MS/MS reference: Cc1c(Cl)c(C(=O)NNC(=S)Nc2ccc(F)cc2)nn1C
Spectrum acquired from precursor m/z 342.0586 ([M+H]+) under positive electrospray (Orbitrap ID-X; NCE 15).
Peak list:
Major [> 30 %]: 189.054 | Moderate [5–30 %]: 157.016; 175.027; 231.011; 342.059
